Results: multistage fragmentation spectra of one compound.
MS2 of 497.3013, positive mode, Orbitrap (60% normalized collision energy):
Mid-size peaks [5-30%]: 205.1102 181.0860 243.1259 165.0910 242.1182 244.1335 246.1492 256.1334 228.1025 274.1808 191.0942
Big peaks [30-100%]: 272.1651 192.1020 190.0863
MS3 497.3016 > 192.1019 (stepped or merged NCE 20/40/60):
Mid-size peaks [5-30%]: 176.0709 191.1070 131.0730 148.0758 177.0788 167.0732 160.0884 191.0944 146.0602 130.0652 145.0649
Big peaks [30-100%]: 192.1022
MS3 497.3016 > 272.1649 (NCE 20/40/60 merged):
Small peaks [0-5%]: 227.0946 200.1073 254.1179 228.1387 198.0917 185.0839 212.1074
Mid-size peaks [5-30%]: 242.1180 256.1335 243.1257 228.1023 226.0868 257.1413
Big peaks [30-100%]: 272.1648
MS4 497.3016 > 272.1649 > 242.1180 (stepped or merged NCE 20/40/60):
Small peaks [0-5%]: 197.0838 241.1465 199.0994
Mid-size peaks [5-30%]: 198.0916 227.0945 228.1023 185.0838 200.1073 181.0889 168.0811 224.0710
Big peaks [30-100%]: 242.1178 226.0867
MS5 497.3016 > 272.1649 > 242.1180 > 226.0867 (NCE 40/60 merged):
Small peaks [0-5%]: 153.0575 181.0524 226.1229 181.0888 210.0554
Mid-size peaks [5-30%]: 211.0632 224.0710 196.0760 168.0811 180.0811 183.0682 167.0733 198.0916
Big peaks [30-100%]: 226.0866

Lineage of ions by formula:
C29H41N2O5+ -(C18H27NO3)-> C11H14NO2+
C29H41N2O5+ -(C12H19NO3)-> C17H22NO2+ -(C2H6)-> C15H16NO2+ -(CH4)-> C14H12NO2+
Adduct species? [M+H]+. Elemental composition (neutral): C29H40N2O5. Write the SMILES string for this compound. CCC1C[N+]2([O-])CCc3cc(OC)c(OC)cc3C2CC1CC1NCCc2cc(OC)c(OC)cc21. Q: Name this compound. challenge-213.
